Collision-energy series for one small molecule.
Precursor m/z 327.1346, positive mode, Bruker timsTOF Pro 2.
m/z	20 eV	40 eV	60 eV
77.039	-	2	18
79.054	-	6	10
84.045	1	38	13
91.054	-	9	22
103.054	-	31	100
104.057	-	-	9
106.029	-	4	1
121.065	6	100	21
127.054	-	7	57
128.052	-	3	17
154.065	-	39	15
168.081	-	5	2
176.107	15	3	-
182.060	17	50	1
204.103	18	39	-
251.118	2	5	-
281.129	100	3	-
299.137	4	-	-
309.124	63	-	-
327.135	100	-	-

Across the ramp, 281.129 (C17H17N2O2+) is the base peak at the low end and 103.054 (C8H7+) at the high end.
Ionized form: [M+H]+
Can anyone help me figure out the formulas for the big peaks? 309.124 C18H17N2O3+, 281.129 C17H17N2O2+, 204.103 C12H14NO2+, 176.107 C11H14NO+, 154.065 C11H8N+, 128.052 C9H6N+, 127.054 C10H7+, 121.065 C8H9O+
What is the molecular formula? C18H18N2O4
Structural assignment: c1cc(C(=O)O)ncc1C(=O)N1CC(C)OCC1c1ccccc1
